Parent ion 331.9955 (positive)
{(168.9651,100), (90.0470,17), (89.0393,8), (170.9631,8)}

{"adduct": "[M+H]+", "formula": "C12H14BrNO3S", "smiles": "C=CCNC(=O)CS(=O)(=O)Cc1ccc(Br)cc1", "instrument": "Bruker timsTOF Pro 2", "collision_energy": "stepped 20/40/60 eV", "ccs": "160.6"}
